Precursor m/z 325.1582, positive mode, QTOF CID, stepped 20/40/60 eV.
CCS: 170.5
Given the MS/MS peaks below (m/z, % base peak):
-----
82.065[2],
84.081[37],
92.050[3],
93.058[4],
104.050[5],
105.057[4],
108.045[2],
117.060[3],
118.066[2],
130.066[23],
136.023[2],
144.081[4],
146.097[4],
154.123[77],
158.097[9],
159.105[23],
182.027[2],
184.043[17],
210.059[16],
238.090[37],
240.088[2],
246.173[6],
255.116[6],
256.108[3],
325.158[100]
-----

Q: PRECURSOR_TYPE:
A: [M+H]+
Q: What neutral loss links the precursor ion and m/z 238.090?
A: C4H9NO
Q: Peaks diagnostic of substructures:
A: 84.081 = tetrahydropyridinium (piperidine type)
Q: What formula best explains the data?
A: C16H24N2O3S
Q: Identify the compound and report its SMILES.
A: CC(C)C(=O)NC1CCCN(c2ccccc2S(C)(=O)=O)C1
